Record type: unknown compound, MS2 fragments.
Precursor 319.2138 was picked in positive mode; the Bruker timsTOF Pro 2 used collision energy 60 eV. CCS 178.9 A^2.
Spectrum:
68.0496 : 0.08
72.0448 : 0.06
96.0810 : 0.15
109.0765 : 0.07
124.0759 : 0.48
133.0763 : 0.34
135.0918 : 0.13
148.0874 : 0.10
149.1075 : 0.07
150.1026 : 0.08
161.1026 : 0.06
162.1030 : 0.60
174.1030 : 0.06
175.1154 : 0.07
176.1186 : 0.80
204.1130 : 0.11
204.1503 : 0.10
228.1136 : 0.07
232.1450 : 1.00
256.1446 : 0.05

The [M+H]+ assignment implies a neutral mass of 319.2138 - 1.0073 = 318.2065 Da.
Tolerance 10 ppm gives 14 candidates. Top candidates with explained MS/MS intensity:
C17H26N4O2 +3.0 ppm, 96%
C12H27ClN8 +5.7 ppm, 34%
C10H23FN10O +7.8 ppm, 56%
Fragment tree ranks C17H26N4O2 first (+3.0 ppm, RDBE 7).
Diagnostic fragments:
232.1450 C13H18N3O+, loss of C4H9NO
176.1186 C10H14N3+, loss of C7H13NO2
162.1030 C9H12N3+, loss of C8H15NO2
135.0918 C8H11N2+, loss of C9H16N2O2
133.0763 C8H9N2+, loss of C9H18N2O2
124.0759 C7H10NO+, loss of C10H17N3O
96.0810 C6H10N+, loss of C11H17N3O2
Observed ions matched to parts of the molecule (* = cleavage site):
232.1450 *C1(O)CCCN(c2cc(C)nc(C3CC3)n2)C1
135.0918 *c1cc(C)nc(C2CC2)n1
133.0763 *c1cc(C)nc(C2CC2)n1
Identified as Cc1cc(N2CCCC(O)(CC(=O)N(C)C)C2)nc(C2CC2)n1 (molecular formula C17H26N4O2).
